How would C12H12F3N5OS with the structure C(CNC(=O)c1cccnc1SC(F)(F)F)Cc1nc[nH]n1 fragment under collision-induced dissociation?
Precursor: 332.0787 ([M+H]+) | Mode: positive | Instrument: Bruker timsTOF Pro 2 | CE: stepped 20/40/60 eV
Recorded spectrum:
Abundant [30-100%] | 96.0249	110.0719	332.0793 [C12H13F3N5OS+]
Less abundant [5-30%] | 76.0192	82.0409	124.0200	205.9889 [C7H3F3NOS+]
Low abundance [0-5%] | 246.0809 [C11H12N5S+]
CCS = 169.7
